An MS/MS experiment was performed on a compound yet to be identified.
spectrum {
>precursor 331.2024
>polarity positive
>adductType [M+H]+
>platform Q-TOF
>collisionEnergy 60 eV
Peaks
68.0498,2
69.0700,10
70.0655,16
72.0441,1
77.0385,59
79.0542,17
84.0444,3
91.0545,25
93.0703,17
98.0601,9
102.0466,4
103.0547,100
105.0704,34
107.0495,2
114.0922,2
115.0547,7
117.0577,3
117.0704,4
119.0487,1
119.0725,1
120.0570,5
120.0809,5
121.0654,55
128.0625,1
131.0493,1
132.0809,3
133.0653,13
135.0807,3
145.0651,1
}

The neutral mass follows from [M+H]+ as 331.2024 - 1.0073 = 330.1951 Da.
My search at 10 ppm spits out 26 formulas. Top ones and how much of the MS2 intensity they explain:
C12H26N8OS +0.3 ppm, 95%
C19H26N2O3 +2.4 ppm, 96%
C13H27N6O2P +5.5 ppm, 95%
C12H23FN8O2 +7.0 ppm, 97%
C14H24F2N6O -8.6 ppm, 97%
Tie-break: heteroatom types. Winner C19H26N2O3 (+2.4 ppm, RDBE 8); runner-up C12H23FN8O2 needs more element kinds.
Peak-by-peak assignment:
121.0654 C8H9O+, loss of C11H18N2O2
105.0704 C8H9+, loss of C11H18N2O3
103.0547 C8H7+, loss of C11H20N2O3
93.0703 C7H9+, loss of C12H18N2O3
91.0545 C7H7+, loss of C12H20N2O3; benzyl/tropylium
79.0542 C6H7+, loss of C13H20N2O3
77.0385 C6H5+, loss of C13H22N2O3; phenyl
These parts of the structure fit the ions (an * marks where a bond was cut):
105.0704 *CCc1ccc(*)cc1
103.0547 *CCc1ccc(*)cc1
93.0703 *Cc1ccc(*)cc1
91.0545 *Cc1ccc(*)cc1
The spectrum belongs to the C19H26N2O3 compound CC1CC(C(=O)NCCc2ccc(OCC(=O)NC3CC3)cc2)C1.
